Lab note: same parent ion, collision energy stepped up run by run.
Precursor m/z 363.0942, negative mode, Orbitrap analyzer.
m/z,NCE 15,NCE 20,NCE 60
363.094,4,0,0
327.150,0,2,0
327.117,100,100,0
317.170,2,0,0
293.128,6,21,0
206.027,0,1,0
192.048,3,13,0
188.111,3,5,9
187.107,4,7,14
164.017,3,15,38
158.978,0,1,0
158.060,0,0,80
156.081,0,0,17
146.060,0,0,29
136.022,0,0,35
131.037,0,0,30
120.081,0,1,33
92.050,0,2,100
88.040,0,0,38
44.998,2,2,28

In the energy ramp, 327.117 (C18H19N2O2S-) starts as the base peak and 92.050 (C6H6N-) ends as it.
- Adduct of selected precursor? [M+Cl]-
- What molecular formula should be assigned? C18H20N2O2S
- Predicted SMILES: Cc1ccc(NC(=O)CSCC(=O)Nc2ccccc2)c(C)c1
